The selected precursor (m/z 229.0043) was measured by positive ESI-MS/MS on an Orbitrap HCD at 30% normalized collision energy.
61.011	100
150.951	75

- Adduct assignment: [M+Na]+
- Which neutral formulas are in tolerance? C9H6N2O2S (+0.4 ppm), C8H8ClFO3 (+2.3 ppm), C6H10ClF3S (+3.4 ppm); 8 CHNOPSFCl formulas within 5 ppm
- Empirical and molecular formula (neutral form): C9H6N2O2S
- Structure, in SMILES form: O=C(O)c1csc(-c2ccccn2)n1
